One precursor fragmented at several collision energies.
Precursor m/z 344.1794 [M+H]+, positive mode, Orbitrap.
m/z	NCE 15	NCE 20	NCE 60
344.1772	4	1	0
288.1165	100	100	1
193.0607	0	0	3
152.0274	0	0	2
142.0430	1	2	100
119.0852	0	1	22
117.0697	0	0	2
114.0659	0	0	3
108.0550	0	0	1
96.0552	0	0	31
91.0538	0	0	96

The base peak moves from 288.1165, C15H18N3OS+, at the lowest energy to 142.0430, C5H8N3S+, at the highest.
FRAGMENTS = 288.1165 C15H18N3OS+; 142.0430 C5H8N3S+; 119.0852 C9H11+; 91.0538 C7H7+
FORMULA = C19H25N3OS
SMILES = CCC(C(=O)Nc1c2c(nn1C(C)(C)C)CSC2)c1ccccc1
